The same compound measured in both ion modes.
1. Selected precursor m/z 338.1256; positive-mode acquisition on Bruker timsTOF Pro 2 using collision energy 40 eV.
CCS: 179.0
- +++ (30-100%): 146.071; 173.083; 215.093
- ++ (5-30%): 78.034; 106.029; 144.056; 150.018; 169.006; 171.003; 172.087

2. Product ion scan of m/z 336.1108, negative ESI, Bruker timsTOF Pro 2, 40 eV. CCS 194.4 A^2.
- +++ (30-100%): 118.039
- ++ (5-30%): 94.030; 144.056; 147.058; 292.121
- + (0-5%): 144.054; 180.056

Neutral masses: 337.1183 from 338.1256 as [M+H]+; 337.1181 from 336.1108 as [M-H]-.
formula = C17H15N5O3
fragments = from the [M-H]- precursor, 292.121 C16H14N5O-; 147.058 C8H7N2O-; 144.056 C8H6N3-; 118.039 C6H4N3-; 94.030 C5H4NO-
smiles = N#Cc1cccnc1N1CCN(C(=O)c2ccc(C(=O)O)nc2)CC1
name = 5-[4-(3-cyanopyridin-2-yl)piperazine-1-carbonyl]pyridine-2-carboxylic acid
